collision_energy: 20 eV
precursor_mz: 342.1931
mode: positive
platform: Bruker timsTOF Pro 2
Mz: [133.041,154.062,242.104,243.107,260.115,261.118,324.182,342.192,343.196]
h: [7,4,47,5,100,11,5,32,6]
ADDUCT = [M+H]+
FORMULA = C18H23N5O2
FRAGMENTS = 324.182 C18H22N5O+, 260.115 C12H14N5O2+, 242.104 C12H12N5O+, 154.062 C6H8N3O2+, 133.041 C7H5N2O+
SMILES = Cc1c(NC(=O)c2ccc(C#N)n2C)c(=O)n(C2CCCCC2)n1C
NAME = 5-cyano-N-(2-cyclohexyl-1,5-dimethyl-3-oxo-2,3-dihydro-1H-pyrazol-4-yl)-1-methyl-1H-pyrrole-2-carboxamide
